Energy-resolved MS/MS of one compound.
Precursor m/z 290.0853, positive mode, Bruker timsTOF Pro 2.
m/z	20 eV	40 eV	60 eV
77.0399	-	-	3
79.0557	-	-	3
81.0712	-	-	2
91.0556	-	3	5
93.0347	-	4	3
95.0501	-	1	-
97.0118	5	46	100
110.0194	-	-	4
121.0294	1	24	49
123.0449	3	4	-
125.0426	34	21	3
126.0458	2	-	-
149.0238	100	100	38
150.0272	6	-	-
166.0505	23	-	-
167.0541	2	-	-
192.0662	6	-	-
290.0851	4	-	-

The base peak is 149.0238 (C8H5O3+) when the collision energy is low and 97.0118 (C5H5S+) when it is high.
- The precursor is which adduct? [M+H]+
- Best-fit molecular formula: C15H15NO3S
- Identify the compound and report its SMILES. CC(Cc1cccs1)NC(=O)c1ccc2c(c1)OCO2
